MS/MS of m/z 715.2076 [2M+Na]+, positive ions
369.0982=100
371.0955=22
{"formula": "C18H19ClN2O3", "instrument": "Bruker timsTOF Pro 2", "collision_energy": "40 eV", "ccs": "252.6"}
